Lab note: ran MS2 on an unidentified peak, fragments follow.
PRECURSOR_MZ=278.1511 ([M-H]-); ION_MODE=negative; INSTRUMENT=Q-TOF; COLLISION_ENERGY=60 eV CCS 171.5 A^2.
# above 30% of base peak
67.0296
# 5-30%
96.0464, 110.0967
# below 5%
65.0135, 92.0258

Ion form [M-H]-; neutral M computed as 278.1511 + 1.0073 = 279.1584.
Mass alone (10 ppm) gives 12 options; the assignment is C14H21N3O3, error +0.3 ppm, RDBE 6.
Reading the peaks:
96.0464 C5H6NO-, loss of C9H14N2O2
92.0258 C4H2N3-, loss of C10H18O3
67.0296 C3H3N2-, loss of C11H17NO3
The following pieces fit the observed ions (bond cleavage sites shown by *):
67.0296 *c1ccnn1*
This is 1-[1-(pentan-3-yl)-1H-pyrazole-5-amido]cyclobutane-1-carboxylic acid (C14H21N3O3): CCC(CC)n1nccc1C(=O)NC1(C(=O)O)CCC1
